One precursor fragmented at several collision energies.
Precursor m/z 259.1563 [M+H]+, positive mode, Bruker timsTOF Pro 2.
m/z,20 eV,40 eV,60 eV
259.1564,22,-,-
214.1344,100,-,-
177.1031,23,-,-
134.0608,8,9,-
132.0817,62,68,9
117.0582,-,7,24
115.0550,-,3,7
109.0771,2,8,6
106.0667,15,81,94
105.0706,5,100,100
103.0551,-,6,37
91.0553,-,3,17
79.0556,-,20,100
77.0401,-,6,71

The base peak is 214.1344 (C13H16N3+) when the collision energy is low and 79.0556 (C6H7+) when it is high.
fragments	214.1344 C13H16N3+; 177.1031 C10H13N2O+; 132.0817 C9H10N+; 117.0582 C8H7N+; 106.0667 C7H8N+; 105.0706 C8H9+; 103.0551 C8H7+; 91.0553 C7H7+
formula	C14H18N4O
smiles	Cc1cnn(CCNC(C(N)=O)c2ccccc2)c1
name	2-{[2-(4-methyl-1H-pyrazol-1-yl)ethyl]amino}-2-phenylacetamide
